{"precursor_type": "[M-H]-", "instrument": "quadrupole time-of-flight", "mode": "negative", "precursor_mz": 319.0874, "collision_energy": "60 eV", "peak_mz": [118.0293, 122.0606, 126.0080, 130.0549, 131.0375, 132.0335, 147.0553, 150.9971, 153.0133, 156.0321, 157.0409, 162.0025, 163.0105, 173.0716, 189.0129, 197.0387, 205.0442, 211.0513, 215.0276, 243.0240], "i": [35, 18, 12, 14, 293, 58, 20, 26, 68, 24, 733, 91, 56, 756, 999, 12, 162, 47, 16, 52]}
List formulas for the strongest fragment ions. 243.0240 C12H7N2O2S-; 205.0442 C10H9N2OS-; 189.0129 C9H5N2OS-; 157.0409 C9H5N2O-; 153.0133 C6H5N2OS-. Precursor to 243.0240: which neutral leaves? C2H8N2O. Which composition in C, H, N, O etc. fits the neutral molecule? C14H16N4O3S. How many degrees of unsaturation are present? 9. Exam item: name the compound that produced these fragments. (3-{[1-(3-methoxyphenyl)-1H-imidazol-2-yl]sulfanyl}propanoyl)urea. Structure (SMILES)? c1cn(-c2cccc(OC)c2)c(SCCC(=O)NC(N)=O)n1.
